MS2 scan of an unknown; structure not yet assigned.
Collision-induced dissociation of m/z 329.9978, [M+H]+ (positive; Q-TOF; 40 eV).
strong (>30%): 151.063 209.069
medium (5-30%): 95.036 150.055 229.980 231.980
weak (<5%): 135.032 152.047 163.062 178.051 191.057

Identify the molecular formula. C12H12BrNO5
Which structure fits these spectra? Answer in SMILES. CC(=O)OCC(=O)Nc1cc2c(cc1Br)OCCO2
